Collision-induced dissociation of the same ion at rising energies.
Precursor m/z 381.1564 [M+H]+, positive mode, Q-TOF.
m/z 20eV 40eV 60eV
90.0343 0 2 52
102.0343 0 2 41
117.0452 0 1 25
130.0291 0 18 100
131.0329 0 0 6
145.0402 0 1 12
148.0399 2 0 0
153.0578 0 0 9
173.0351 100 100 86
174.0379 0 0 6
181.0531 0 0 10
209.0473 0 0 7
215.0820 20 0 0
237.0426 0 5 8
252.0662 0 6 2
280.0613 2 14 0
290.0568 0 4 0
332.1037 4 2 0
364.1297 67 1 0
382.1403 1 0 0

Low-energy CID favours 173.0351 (C9H5N2O2+), whereas high-energy CID favours 130.0291 (C8H4NO+).
Question: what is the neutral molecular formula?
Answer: C20H20N4O4
Question: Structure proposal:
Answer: COc1ccc(C(N)=O)cc1NC(=O)c1ccccc1-c1nc(C(C)C)no1
Question: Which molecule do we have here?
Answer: 4-methoxy-3-{2-[3-(propan-2-yl)-1,2,4-oxadiazol-5-yl]benzamido}benzamide
